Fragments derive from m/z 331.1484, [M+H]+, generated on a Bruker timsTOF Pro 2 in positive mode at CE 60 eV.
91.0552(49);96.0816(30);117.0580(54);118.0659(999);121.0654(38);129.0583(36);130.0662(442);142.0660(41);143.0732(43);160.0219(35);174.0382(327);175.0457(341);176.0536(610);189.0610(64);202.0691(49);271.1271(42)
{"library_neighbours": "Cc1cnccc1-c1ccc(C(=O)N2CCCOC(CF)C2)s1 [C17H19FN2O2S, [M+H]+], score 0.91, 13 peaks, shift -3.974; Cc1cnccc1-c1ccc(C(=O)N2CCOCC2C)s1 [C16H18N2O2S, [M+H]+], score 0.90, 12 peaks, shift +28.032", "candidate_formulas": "C18H22N2O2S (+2.8 ppm), C11H22F3N4O2P (-6.4 ppm), C9H21F2N6O3P (+9.2 ppm), C11H27N2O5PS (+10.0 ppm); 59 CHNOPSFCl formulas within 10 ppm", "formula": "C18H22N2O2S", "fragments": "271.1271 C16H19N2S+, 189.0610 C11H11NS+, 176.0536 C10H10NS+, 175.0457 C10H9NS+, 174.0382 C10H8NS+", "groups": "amide; methoxy; pyridine; piperidine; thiophene", "smiles": "COCC1CCCCN1C(=O)c1ccc(-c2ccncc2C)s1", "name": "4-{5-[2-(methoxymethyl)piperidine-1-carbonyl]thiophen-2-yl}-3-methylpyridine"}
